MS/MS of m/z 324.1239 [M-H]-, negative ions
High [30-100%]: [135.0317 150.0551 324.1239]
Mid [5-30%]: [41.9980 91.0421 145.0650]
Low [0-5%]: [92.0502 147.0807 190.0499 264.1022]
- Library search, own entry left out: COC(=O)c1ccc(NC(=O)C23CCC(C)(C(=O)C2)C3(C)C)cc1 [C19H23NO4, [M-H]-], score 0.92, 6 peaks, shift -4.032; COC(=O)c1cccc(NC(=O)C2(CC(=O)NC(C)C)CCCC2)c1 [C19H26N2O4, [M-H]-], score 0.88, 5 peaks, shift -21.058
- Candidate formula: C19H19NO4
- Fragment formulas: 150.0551 C8H8NO2-, 145.0650 C10H9O-, 135.0317 C7H5NO2-, 91.0421 C6H5N-, 41.9980 CNO-
- Chemotaxonomic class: Benzenoids / Benzene and substituted derivatives
- Present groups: ester, amide, methoxy, benzene ring
- Proposed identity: methyl 4-{[3-(2,3-dihydro-1-benzofuran-5-yl)propanoyl]amino}benzoate
- Propose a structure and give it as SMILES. COC(=O)c1ccc(NC(=O)CCc2ccc3c(c2)CCO3)cc1
- Instrument: Orbitrap ID-X
- Which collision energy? stepped or merged NCE 20/45/60
